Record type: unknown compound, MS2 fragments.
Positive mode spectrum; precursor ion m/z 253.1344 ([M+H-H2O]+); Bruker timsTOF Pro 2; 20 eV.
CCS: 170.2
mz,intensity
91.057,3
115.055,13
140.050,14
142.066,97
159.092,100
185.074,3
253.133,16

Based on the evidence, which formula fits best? C16H18N2O2. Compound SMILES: c1cc(C#N)cc(C2(NC(=O)CC3(O)CCC3)CC2)c1.
